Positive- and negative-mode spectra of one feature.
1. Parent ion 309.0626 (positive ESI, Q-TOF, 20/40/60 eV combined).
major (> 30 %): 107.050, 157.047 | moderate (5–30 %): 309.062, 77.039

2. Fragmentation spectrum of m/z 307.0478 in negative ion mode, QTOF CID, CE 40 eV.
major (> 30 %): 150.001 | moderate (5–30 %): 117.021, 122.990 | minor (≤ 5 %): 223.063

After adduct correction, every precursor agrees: 308.0553 from 309.0626 as [M+H]+, 308.0551 from 307.0478 as [M-H]-.
FORMULA: C13H10F2N4OS
FRAGMENTS: from the [M-H]- precursor, 117.021 C5HN4-
SMILES: FC(F)Oc1ccc(CSc2ncnc3[nH]cnc23)cc1
